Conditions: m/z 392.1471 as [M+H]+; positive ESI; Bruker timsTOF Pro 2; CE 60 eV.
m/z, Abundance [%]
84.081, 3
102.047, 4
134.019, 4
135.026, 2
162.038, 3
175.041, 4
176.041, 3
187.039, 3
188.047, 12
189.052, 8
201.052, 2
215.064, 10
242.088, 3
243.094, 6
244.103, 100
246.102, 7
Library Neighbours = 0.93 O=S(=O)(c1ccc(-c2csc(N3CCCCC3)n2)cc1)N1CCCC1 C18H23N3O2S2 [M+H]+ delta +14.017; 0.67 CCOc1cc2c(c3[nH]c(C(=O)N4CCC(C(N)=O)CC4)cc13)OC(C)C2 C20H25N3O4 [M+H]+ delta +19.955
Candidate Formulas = C19H25N3O2S2 (+2.6 ppm), C16H21ClF3N5O (+2.9 ppm), C11H21F4N7O2S (-3.9 ppm); 118 CHNOPSFCl formulas within 10 ppm
Formula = C19H25N3O2S2
Precursor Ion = C19H26N3O2S2+
Smiles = O=S(=O)(c1ccc(-c2csc(N3CCCCC3)n2)cc1)N1CCCCC1
